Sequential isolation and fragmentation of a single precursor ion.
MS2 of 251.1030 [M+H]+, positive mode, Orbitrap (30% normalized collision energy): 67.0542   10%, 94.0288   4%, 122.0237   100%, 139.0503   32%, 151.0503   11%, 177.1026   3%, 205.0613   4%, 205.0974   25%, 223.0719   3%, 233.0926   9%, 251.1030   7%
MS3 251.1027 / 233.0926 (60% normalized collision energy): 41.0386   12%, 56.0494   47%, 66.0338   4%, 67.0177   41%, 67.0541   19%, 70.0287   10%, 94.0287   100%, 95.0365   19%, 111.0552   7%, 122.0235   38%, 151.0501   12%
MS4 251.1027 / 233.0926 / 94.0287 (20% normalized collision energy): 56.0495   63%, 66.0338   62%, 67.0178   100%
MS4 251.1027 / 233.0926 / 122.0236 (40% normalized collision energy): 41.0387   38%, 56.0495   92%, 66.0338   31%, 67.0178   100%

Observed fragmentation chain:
C12H15N2O4+, minus H2O gives C12H13N2O3+, minus C7H9NO2 gives C5H4NO+
C12H15N2O4+, minus H2O gives C12H13N2O3+, minus C6H9NO gives C6H4NO2+
Which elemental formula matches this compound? C12H14N2O4. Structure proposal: O=C(NCC1(C(=O)O)CCC1)c1cc[nH]c(=O)c1.
